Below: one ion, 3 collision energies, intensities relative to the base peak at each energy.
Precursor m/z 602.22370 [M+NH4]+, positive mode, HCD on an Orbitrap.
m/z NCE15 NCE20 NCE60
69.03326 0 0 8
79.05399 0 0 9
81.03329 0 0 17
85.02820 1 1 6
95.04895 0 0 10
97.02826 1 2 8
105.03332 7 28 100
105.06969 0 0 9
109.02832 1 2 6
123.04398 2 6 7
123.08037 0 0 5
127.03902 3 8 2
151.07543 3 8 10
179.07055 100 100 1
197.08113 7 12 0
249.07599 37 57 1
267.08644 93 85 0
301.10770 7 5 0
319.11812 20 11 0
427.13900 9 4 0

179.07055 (C10H11O3+) is most intense at low collision energy but is overtaken by 105.03332 (C7H5O+) at high collision energy.
Exercise: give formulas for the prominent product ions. 319.11812 C17H19O6+, 267.08644 C13H15O6+, 249.07599 C13H13O5+, 197.08113 C10H13O4+, 179.07055 C10H11O3+, 105.03332 C7H5O+, 95.04895 C6H7O+, 81.03329 C5H5O+
Assigned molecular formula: C30H32O12
NP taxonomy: Terpenoids / Monoterpenoids
Record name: Benzoylpaeoniflorin
Structural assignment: CC12CC3(O)OC(O1)C1(COC(=O)c4ccccc4)C3CC21OC1OC(COC(=O)c2ccccc2)C(O)C(O)C1O
From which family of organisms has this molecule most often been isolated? Paeoniaceae
